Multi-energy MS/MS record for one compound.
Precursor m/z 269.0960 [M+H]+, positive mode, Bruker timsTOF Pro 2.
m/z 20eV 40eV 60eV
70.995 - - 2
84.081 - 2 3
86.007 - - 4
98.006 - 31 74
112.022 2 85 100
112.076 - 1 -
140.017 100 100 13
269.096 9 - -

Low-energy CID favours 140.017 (C6H6NOS+), whereas high-energy CID favours 112.022 (C5H6NS+).
Fragments	140.017 C6H6NOS+; 112.022 C5H6NS+; 98.006 C4H4NS+
Formula	C12H16N2O3S
Smiles	O=C(O)C1CCCN(C(=O)CCc2nccs2)C1
